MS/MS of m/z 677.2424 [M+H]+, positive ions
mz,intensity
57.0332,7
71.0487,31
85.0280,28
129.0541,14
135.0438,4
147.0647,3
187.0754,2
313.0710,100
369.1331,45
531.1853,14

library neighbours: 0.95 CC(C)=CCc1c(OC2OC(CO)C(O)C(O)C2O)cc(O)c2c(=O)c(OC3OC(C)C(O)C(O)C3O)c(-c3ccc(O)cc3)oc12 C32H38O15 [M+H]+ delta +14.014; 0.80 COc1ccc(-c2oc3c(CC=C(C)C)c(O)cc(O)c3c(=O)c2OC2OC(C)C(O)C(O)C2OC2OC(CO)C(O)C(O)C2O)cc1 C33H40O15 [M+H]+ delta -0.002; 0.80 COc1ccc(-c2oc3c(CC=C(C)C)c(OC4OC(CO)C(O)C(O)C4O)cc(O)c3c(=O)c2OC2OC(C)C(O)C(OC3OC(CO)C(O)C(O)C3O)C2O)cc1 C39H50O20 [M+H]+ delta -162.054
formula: C33H40O15
class: Flavonoid glycosides
np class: Shikimates and Phenylpropanoids > Flavonoids > Flavonols
groups: phenol, alcohol, methoxy, glycoside, benzene ring, prenyl
smiles: COc1ccc(-c2oc3c(CC=C(C)C)c(OC4OC(CO)C(O)C(O)C4O)cc(O)c3c(=O)c2OC2OC(C)C(O)C(O)C2O)cc1
name: Icariin
main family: Berberidaceae
instrument: Orbitrap ID-X
collision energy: merged NCE 15/20/60
